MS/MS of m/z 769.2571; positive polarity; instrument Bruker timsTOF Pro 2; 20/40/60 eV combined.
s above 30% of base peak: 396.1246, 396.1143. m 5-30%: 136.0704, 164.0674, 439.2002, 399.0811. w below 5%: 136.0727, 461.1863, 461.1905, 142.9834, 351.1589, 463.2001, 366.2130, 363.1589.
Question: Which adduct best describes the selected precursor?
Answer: [2M+Na]+
Question: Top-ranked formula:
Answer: C20H20FNO5
Question: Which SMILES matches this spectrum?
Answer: O=C(O)CN(C(=O)c1ccc(Oc2cccc(F)c2)cc1)C1CCOCC1
